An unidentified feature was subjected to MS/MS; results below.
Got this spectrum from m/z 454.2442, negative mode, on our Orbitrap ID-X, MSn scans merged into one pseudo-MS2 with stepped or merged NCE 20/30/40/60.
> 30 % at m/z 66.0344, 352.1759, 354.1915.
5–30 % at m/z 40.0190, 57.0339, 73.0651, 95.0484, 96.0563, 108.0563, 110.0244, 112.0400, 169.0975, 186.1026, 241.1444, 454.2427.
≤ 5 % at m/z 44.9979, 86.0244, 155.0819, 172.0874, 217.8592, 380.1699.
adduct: [M-H]-
formula: C24H33N5O4
smiles: Cc1cc(N2CCN(C3CC(C(=O)O)N(C(=O)OC(C)(C)C)C3)CC2)n(-c2ccccc2)n1
